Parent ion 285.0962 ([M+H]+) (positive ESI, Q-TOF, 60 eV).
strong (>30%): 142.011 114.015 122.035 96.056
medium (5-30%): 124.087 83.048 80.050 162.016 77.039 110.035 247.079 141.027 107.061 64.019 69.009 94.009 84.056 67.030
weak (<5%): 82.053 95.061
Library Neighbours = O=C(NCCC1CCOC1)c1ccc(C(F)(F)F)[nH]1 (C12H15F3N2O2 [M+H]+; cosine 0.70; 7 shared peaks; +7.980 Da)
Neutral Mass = 284.0885
Formula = C12H11F3N4O
Groups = amide, pyrazole, trifluoromethyl
Smiles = O=C(Nc1cc(C2CC2)n[nH]1)c1ccc(C(F)(F)F)[nH]1
